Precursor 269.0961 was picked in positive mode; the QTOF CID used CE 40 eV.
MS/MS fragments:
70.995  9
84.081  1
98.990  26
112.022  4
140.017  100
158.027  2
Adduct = [M+H]+
Fragments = 140.017 C6H6NOS+; 112.022 C5H6NS+
Formula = C12H16N2O3S
Smiles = Cc1nc(C(=O)N2CCCC(C(=O)O)C2)c(C)s1
